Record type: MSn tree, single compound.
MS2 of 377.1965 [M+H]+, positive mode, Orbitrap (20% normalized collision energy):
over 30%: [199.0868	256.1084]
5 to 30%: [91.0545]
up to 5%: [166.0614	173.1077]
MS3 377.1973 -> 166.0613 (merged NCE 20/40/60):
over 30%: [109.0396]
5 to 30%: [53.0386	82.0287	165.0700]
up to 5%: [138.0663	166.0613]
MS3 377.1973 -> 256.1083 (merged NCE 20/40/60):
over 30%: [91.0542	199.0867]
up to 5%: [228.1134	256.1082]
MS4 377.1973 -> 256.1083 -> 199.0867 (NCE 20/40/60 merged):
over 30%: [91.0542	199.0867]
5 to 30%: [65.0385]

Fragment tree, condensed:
C22H25N4O2+ -(C15H17N)-> C7H8N3O2+
C22H25N4O2+ -(C8H11N)-> C14H14N3O2+ -(C2H3NO)-> C12H11N2O+
- Identify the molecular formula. C22H24N4O2
- Structure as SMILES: Cc1cccc(C)c1NC(=O)CNC(=O)c1cnn(Cc2ccccc2)c1C
